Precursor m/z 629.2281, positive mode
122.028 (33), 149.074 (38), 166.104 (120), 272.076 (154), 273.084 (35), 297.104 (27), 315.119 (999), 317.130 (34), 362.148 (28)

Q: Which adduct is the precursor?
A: [2M+H]+
Q: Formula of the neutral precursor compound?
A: C14H19FN2O3S
Q: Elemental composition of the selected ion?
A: C28H39F2N4O6S2+
Q: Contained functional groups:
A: amide; sulfonamide; benzene ring; aryl fluoride
Q: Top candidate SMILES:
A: CC(NS(C)(=O)=O)C(=O)N1CC(C)(c2ccccc2F)C1
Q: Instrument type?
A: Bruker timsTOF Pro 2
Q: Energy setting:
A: 40 eV
Q: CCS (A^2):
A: 233.5
